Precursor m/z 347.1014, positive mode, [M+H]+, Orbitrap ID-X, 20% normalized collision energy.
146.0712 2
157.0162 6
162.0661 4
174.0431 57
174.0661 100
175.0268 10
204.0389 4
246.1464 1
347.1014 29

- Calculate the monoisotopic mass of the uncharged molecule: 346.0945
- Candidate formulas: C15H15ClN6O2 (-1.1 ppm), C10H16Cl2N10 (+1.4 ppm), C12H15FN4O7 (+4.8 ppm), C23H16ClF (+4.8 ppm); 53 CHNOPSFCl formulas within 5 ppm
- Elemental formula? C15H15ClN6O2
- What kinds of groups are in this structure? amide, pyrazole, pyrimidine, aryl chloride
- Molecular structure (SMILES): CCn1cc(Cl)c(C(=O)N2CCc3nc4cc[nH]n4c(=O)c3C2)n1
